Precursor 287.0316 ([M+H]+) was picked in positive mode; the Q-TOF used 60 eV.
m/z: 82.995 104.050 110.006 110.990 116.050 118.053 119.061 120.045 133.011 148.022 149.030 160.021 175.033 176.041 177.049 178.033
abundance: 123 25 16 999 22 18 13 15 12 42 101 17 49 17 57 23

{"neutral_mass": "286.0235", "formula": "C14H10N2OS2", "smiles": "C(=O)(Nc1ccc(-c2nccs2)cc1)c1cccs1"}
